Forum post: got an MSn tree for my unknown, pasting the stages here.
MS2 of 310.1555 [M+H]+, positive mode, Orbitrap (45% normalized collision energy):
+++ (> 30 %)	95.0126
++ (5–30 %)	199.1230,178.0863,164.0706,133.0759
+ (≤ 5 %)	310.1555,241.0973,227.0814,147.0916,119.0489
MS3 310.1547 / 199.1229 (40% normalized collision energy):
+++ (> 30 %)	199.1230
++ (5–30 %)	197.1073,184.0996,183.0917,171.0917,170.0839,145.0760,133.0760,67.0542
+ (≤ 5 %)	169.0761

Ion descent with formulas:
C18H20N3O2+, minus C5H5NO2 gives C13H15N2+
1. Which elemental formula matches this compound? C18H19N3O2
2. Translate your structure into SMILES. Cn1c(C2CCCCN2C(=O)c2ccco2)nc2ccccc21
